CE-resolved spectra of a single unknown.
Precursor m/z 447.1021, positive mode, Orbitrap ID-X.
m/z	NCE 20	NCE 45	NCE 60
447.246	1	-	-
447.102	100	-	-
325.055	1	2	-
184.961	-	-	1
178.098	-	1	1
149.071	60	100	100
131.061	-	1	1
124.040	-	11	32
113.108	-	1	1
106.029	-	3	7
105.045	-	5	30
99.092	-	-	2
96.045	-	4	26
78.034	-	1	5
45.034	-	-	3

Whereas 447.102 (C20H24BrN4O3+) is the most intense fragment under gentle conditions, 149.071 (C8H9N2O+) prevails under harsh ones.
Adduct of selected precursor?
[M+H]+
Candidate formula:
C20H23BrN4O3
Enter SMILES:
O=C(NCCN1CCN(C(=O)COc2ccc(Br)cc2)CC1)c1ccccn1
Compound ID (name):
N-(2-{4-[(4-bromophenoxy)acetyl]piperazin-1-yl}ethyl)pyridine-2-carboxamide
